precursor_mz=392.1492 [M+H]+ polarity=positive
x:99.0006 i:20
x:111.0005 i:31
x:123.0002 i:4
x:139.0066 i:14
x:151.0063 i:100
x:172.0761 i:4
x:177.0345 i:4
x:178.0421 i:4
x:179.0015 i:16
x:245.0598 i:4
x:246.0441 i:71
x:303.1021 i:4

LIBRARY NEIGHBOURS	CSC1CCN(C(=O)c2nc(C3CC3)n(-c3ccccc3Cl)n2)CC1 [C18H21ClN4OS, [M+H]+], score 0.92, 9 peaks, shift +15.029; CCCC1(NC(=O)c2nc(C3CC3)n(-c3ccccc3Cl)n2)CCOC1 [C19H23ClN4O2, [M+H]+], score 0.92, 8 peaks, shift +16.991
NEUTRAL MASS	391.1411
FORMULA	C18H22ClN5O3
PRECURSOR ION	C18H23ClN5O3+
FRAGMENTS	303.1021 C15H16ClN4O+, 246.0441 C12H9ClN3O+, 111.0005 C6H4Cl+
SMILES	O=C(c1nc(C2CC2)n(-c2ccccc2Cl)n1)N(CCN(C)C)CC(=O)O
INSTRUMENT	Bruker timsTOF Pro 2
COLLISION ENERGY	60 eV
CCS	193.6
